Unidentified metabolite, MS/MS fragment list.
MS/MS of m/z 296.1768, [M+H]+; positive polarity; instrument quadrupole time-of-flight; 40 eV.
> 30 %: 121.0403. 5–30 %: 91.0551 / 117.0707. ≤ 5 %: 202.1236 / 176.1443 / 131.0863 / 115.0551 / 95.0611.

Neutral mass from [M+H]+: 296.1768 - 1.0073 = 295.1695 Da.
Elemental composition C18H21N3O (+3.6 ppm, RDBE 10), picked from 14 formulas within 10 ppm.
Annotated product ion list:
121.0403 C6H5N2O+, loss of C12H17N
117.0707 C9H9+, loss of C9H13N3O
91.0551 C7H7+, loss of C11H15N3O; benzyl/tropylium
Substructures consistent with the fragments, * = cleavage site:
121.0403 *C(=O)Nc1cccnc1
117.0707 *CCC(*)c1ccccc1
91.0551 *C(*)c1ccccc1
Everything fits O=C(Nc1cccnc1)N1CCCCCC1c1ccccc1, a C18H21N3O molecule.
